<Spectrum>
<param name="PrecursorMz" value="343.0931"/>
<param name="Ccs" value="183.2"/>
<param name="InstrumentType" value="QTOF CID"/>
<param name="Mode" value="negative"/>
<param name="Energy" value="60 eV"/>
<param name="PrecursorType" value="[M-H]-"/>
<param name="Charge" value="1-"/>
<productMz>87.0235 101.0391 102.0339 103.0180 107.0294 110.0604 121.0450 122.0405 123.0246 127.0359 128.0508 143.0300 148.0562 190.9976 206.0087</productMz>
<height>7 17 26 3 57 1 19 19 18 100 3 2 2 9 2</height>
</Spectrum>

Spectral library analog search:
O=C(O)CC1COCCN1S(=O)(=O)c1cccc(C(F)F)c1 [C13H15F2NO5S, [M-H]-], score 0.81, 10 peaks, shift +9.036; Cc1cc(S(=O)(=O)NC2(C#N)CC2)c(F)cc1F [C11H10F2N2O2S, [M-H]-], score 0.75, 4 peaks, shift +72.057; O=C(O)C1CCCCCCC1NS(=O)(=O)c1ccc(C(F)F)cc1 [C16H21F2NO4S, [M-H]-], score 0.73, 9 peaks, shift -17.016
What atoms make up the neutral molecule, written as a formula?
C15H18F2N2O3S
Major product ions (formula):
127.0359 C7H5F2-; 107.0294 C7H4F-; 103.0180 C7H3O-; 102.0339 C7H4N-; 87.0235 C7H3-
Which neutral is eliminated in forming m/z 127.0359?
C8H12N2O3S
Functional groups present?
sulfonamide; benzene ring
Structure, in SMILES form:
O=S(=O)(NC(C)Cc1c(C)noc1C)c1ccc(C(F)F)cc1
